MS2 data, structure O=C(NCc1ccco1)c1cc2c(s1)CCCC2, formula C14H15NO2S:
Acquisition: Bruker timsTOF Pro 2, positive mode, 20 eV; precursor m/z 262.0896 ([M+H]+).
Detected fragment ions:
+ (below 5%):
194.0643, 262.0891
++ (5-30%):
81.0335, 167.0335
+++ (above 30% of base peak):
165.0375
Ion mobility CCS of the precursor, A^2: 158.8
